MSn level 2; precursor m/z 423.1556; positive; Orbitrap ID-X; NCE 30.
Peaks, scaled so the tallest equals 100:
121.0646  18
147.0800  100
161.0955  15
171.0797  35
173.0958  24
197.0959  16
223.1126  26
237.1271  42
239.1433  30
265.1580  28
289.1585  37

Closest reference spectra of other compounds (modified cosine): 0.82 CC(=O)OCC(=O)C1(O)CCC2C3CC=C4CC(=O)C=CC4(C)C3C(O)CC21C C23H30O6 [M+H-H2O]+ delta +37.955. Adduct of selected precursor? [M+H-H2O]+. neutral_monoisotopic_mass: 440.1600. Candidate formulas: C15H26ClFN6O6 (+0.6 ppm), C19H20F4N6O2 (+1.1 ppm), C21H29O8P (-2.5 ppm), C18H24F4N2O6 (+4.2 ppm); 120 CHNOPSFCl formulas within 5 ppm. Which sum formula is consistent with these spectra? C21H29O8P. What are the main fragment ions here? 289.1585 C21H21O+, 239.1433 C17H19O+, 237.1271 C17H17O+, 171.0797 C12H11O+, 147.0800 C10H11O+. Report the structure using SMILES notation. CC12C=CC(=O)C=C1CCC1C2C(O)CC2(C)C1CCC2(O)C(=O)COP(=O)(O)O. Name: Prednisolone phosphate.
